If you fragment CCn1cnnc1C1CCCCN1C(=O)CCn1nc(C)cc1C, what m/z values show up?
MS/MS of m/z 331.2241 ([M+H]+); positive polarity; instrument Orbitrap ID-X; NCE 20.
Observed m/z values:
151.0865 100 C8H11N2O+
152.0817 5 C7H10N3O+
235.1554 15 C12H19N4O+
331.2238 18 C17H27N6O+
